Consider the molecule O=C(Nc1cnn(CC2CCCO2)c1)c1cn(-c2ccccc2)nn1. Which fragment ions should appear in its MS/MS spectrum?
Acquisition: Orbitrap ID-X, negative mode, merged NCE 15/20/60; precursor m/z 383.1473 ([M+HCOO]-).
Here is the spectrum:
44.998[1.00]
116.050[0.10] (C8H6N-)
309.135[0.07]
337.142[0.12] (C17H17N6O2-)
